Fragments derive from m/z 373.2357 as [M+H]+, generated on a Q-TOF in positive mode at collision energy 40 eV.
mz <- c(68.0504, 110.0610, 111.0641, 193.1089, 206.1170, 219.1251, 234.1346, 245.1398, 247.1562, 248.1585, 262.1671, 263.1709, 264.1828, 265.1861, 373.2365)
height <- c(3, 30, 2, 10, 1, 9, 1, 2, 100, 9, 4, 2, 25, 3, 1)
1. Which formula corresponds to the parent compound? C19H28N6O2
2. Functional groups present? secondary amine; aniline nitrogen; piperidine; morpholine; pyrimidine
3. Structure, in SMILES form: Cc1noc(C)c1CNC1CCCN(c2cc(N3CCOCC3)ncn2)C1
